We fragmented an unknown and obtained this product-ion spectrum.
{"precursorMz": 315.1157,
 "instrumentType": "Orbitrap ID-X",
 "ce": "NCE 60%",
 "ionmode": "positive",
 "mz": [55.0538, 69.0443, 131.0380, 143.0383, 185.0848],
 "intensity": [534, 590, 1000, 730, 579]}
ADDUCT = [M+H]+
FORMULA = C10H18N8S2
SMILES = Cc1nnc(SCCCCSc2nnc(C)n2N)n1N
